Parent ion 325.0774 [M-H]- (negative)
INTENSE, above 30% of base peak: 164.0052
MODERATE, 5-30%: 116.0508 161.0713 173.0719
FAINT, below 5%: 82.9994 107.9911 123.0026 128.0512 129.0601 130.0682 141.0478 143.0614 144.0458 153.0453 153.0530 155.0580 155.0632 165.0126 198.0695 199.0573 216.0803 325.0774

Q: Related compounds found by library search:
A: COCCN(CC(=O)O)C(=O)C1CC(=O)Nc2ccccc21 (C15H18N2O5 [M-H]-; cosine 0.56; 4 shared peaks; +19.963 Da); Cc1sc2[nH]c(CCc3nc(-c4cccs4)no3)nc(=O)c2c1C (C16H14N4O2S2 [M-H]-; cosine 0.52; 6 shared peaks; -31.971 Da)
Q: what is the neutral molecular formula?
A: C16H14N4O2S
Q: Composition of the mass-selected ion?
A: C16H13N4O2S-
Q: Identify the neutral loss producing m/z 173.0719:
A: C6H4N2OS
Q: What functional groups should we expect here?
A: amide; aniline nitrogen; benzene ring; thiophene
Q: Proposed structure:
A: NC(=O)C1Cc2ccccc2N1Cc1nc(-c2cccs2)no1
Q: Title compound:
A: (2S)-1-{[3-(thiophen-2-yl)-1,2,4-oxadiazol-5-yl]methyl}-2,3-dihydro-1H-indole-2-carboxamide
Q: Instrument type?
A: Bruker timsTOF Pro 2
Q: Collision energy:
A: 20/40/60 eV combined
Q: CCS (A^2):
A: 176.0
